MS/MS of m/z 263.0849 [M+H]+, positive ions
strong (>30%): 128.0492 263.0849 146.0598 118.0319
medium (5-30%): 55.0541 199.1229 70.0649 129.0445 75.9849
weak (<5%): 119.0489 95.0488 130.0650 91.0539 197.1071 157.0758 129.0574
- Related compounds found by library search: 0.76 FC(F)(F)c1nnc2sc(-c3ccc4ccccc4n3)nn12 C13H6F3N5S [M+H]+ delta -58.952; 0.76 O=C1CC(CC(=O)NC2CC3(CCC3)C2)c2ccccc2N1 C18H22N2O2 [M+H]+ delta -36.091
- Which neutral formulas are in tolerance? C13H14N2O2S (+0.1 ppm), C8H15ClN6S (+3.4 ppm), C10H12F2N2O4 (+4.2 ppm); 16 CHNOPSFCl formulas within 5 ppm
- Give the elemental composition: C13H14N2O2S
- What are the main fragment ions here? 128.0492 C9H6N+, 118.0319 C4H8NOS+, 75.9849 CH2NOS+, 70.0649 C4H8N+, 55.0541 C4H7+
- Please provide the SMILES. O=S(=O)(c1ccc2ccccc2n1)N1CCCC1
- MS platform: Orbitrap ID-X
- Energy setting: merged NCE 20/30/60
